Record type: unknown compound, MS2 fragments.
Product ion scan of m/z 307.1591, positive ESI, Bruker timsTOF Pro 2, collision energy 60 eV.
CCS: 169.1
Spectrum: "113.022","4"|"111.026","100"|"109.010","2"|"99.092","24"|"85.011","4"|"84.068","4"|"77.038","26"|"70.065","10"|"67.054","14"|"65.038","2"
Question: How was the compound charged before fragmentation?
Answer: [M+H]+
Question: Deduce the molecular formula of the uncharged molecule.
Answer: C15H22N4OS
Question: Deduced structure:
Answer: s1ccc(C(C)N2CCN(Cc3nnc(CC)o3)CC2)c1
